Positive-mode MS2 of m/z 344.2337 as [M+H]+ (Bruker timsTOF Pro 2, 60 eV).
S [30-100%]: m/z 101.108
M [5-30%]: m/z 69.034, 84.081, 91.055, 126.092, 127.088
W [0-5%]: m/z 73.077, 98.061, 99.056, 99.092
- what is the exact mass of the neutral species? 343.2260
- Candidate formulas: C20H29N3O2 (+1.3 ppm), C15H32F3N3S (-1.4 ppm), C14H31F2N3O4 (-5.4 ppm), C18H28F3N3 (+8.4 ppm), C17H30F5N (-10.0 ppm); 21 CHNOPSFCl formulas within 10 ppm
- Predicted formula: C20H29N3O2
- Product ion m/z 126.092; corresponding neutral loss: C13H18N2O
- Translate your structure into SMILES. CCC(Cc1ccccc1)NC(=O)N1CCCN(C(=O)C2CC2)CC1
